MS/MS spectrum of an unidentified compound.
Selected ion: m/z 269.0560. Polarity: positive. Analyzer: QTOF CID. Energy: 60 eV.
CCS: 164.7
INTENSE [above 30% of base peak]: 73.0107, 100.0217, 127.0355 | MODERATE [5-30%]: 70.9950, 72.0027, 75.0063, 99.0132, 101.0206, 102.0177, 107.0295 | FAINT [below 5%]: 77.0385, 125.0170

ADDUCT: [M+H]+
FORMULA: C12H10F2N2OS
GROUPS: amide, benzene ring, thiazole, aryl fluoride
SMILES: Cc1ncsc1C(=O)NCc1cc(F)cc(F)c1
